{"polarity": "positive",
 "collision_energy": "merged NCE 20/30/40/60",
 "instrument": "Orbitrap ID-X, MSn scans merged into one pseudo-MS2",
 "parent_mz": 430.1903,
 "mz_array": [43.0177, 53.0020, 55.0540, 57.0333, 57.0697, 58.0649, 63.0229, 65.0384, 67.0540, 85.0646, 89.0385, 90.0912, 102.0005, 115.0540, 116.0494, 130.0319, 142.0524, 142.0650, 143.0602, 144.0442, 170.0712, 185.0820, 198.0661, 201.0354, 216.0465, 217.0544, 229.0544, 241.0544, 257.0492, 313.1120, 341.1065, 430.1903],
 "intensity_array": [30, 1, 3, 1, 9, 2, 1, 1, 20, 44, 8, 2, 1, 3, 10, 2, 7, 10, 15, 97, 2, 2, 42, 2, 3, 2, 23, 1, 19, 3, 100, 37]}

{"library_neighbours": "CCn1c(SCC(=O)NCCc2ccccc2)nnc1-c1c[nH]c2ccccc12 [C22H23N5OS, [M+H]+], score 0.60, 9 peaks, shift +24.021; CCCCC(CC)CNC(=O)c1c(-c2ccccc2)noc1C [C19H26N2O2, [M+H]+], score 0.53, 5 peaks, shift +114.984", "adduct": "[M+H]+", "neutral_mass": "429.1835", "candidate_formulas": "C13H31N7O5S2 (+0.5 ppm), C21H27N5O3S (-1.0 ppm), C19H21F2N9O (-1.6 ppm), C22H33Cl2NO3 (-1.7 ppm), C16H22F3N9O2 (-4.3 ppm); 67 CHNOPSFCl formulas within 5 ppm", "formula": "C21H27N5O3S", "diagnostic_ions": "57.0697 = butyl cation", "smiles": "COCCCNC(=O)CSc1nnc(-c2c[nH]c3ccccc23)n1CC1CCCO1"}
